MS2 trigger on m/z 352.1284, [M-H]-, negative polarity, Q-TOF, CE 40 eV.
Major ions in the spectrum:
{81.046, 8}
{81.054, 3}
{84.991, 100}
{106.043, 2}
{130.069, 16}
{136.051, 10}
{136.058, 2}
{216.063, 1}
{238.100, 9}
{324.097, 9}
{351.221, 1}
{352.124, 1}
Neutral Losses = C2H4 (ethylene) to 324.097
Formula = C17H18F3N3O2
Smiles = Cc1c[nH]nc1C(=O)NCC1(c2cccc(OC(F)(F)F)c2)CCC1
